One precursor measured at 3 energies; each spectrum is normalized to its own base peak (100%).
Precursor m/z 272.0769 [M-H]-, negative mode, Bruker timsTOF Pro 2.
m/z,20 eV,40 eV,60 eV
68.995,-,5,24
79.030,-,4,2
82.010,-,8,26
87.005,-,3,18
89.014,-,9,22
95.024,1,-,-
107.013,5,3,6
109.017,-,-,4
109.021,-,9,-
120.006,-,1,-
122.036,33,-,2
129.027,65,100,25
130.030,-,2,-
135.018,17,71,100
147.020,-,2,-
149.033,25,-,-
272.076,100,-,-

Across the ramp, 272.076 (C10H9F3N5O-) is the base peak at the low end and 135.018 (C4H2F3N2-) at the high end.
1. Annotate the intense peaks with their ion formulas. 149.033 C5H4F3N2-, 135.018 C4H2F3N2-, 129.027 C5H3F2N2-, 122.036 C5H4N3O-, 89.014 C5HN2-, 68.995 CF3-
2. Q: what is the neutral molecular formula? C10H10F3N5O
3. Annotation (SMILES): Cn1cc(NC(=O)Cn2ccc(C(F)(F)F)n2)cn1
